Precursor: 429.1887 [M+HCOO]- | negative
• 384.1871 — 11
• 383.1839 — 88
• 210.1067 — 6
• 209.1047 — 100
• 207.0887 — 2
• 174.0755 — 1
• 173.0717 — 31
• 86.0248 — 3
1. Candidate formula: C19H24N6O3
2. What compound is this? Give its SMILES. Cc1ccc(-c2nnc(C(C)Nc3cnn(CC(=O)NCCO)c3)o2)cc1C
3. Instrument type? Bruker timsTOF Pro 2
4. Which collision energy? stepped 20/40/60 eV
5. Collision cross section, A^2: 200.9
